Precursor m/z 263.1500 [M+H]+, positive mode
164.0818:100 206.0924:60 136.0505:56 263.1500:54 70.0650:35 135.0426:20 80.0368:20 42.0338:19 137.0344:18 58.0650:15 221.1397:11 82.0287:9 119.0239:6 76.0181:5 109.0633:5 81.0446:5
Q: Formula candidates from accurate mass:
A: C13H26OS2 (+0.8 ppm), C13H18N4O2 (-1.0 ppm), C8H19ClN8 (+2.3 ppm), C8H18F4N4O (+4.0 ppm), C12H22O6 (+4.1 ppm)
Q: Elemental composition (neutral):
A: C13H18N4O2
Q: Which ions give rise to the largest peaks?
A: 206.0924 C10H12N3O2+, 164.0818 C8H10N3O+, 136.0505 C6H6N3O+, 135.0426 C6H5N3O+, 70.0650 C4H8N+
Q: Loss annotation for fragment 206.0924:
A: C3H7N
Q: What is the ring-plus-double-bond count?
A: 7
Q: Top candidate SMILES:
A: c1nc(N(CC)C(C)=O)ccc1NC(=O)NC1CC1
Q: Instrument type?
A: Orbitrap ID-X, MSn scans merged into one pseudo-MS2
Q: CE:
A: NCE 20/30/40/60 merged
